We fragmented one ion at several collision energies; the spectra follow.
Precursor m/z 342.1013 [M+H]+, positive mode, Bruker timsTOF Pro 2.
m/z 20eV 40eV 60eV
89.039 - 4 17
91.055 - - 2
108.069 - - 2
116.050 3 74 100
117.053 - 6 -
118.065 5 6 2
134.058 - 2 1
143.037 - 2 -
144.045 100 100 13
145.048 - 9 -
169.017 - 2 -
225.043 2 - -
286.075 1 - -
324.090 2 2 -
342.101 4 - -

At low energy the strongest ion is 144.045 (C9H6NO+), but at high energy 116.050 (C8H6N+) outgrows it.
FORMULA: C18H16ClN3O2
SMILES: CCC(=O)Nc1ccc(Cl)c(NC(=O)c2cccc3cc[nH]c23)c1
